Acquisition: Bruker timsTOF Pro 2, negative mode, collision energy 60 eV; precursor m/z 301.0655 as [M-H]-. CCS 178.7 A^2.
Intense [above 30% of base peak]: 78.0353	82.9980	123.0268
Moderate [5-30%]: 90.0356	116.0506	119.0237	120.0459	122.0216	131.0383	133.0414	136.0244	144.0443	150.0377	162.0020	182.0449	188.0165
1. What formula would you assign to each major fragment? 136.0244 C7H6NS-, 133.0414 C7H5N2O-, 123.0268 C7H7S-, 122.0216 C7H6S-, 119.0237 C6H3N2O-, 90.0356 C6H4N-, 82.9980 C4H3S-, 78.0353 C5H4N-
2. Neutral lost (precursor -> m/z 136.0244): C8H7NO3
3. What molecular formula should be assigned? C15H14N2O3S
4. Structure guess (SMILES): O=C(O)c1ccc(C(=O)N2CCCC2c2ccsc2)cn1
5. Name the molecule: 5-[2-(thiophen-3-yl)pyrrolidine-1-carbonyl]pyridine-2-carboxylic acid
